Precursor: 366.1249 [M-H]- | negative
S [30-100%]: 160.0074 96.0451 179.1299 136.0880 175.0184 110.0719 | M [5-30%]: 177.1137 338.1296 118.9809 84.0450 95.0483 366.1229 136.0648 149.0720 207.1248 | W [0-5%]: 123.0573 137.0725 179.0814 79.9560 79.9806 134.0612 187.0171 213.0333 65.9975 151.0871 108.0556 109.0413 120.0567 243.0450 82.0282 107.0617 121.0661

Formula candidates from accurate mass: C15H18F5N3O2 (+0.7 ppm), C15H21N5O4S (+2.0 ppm), C11H20F2N7O3P (-3.1 ppm), C14H25NO8S (+5.7 ppm), C17H19F2N3O4 (-6.0 ppm); 89 CHNOPSFCl formulas within 10 ppm
Predicted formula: C15H21N5O4S
Fragment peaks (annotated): 179.1299 C9H15N4-, 160.0074 C5H6NO3S-, 96.0451 C5H6NO-
Top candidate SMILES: Cc1cc(N2CCCC(NS(=O)(=O)c3c(C)noc3C)C2=O)n(C)n1
Instrument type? Bruker timsTOF Pro 2
Energy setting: 40 eV
CCS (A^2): 183.1
